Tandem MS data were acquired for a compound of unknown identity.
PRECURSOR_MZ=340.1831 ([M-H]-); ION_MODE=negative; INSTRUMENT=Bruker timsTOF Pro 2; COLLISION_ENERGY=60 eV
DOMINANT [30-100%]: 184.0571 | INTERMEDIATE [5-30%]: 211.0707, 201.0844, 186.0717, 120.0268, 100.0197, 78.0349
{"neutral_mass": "341.1903", "precursor_ion": "C20H23FN3O-", "fragments": "186.0717 C12H9FN-; 184.0571 C12H7FN-; 120.0268 C7H3FN-; 100.0197 C7H2N-; 78.0349 C5H4N-", "formula": "C20H24FN3O", "rdbe": "10", "groups": "amide, tertiary amine, benzene ring, pyridine, piperidine, aryl fluoride", "smiles": "CC1CCN(CC(=O)NC(c2ccncc2)c2ccc(F)cc2)CC1"}
